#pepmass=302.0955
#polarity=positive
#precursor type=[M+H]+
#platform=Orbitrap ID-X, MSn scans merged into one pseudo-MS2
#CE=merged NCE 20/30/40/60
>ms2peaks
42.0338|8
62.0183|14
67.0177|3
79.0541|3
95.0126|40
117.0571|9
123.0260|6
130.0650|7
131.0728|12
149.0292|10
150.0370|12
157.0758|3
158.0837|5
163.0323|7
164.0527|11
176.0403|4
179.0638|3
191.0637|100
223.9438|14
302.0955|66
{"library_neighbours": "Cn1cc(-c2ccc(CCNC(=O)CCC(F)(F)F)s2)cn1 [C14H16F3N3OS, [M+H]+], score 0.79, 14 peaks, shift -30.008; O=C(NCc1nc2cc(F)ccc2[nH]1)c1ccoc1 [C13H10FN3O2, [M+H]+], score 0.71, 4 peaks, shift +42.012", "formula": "C15H15N3O2S", "fragments": "191.0637 C10H11N2S+; 95.0126 C5H3O2+; 42.0338 C2H4N+", "rdbe": "10", "smiles": "s1c(CCNC(=O)c2ccoc2)ccc1-c1cnn(C)c1"}
